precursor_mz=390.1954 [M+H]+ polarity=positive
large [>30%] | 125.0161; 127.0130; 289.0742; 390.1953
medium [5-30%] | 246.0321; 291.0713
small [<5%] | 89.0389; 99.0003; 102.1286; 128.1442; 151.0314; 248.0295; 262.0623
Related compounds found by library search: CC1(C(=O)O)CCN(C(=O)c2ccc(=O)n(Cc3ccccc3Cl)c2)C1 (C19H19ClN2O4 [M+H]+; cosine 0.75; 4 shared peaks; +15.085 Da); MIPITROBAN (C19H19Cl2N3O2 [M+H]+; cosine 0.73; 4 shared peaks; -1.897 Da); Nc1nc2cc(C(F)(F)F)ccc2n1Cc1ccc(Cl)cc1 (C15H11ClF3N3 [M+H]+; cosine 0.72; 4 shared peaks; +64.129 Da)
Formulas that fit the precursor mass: C21H28ClN3O2 (+2.9 ppm), C16H28FN5O3S (-4.0 ppm), C11H32ClN9S2 (-7.5 ppm), C14H33FN3O4PS (-8.3 ppm); 78 CHNOPSFCl formulas within 10 ppm
What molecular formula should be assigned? C21H28ClN3O2
What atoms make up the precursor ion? C21H29ClN3O2+
Main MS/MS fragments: 289.0742 C15H14ClN2O2+, 246.0321 C13H9ClNO2+, 125.0161 C7H6Cl+
Which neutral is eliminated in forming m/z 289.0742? C6H15N
Structure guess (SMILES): CC(C)N(CCNC(=O)c1ccc(=O)n(Cc2ccccc2Cl)c1)C(C)C
Instrument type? Bruker timsTOF Pro 2
Energy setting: stepped 20/40/60 eV
Collision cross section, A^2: 196.3
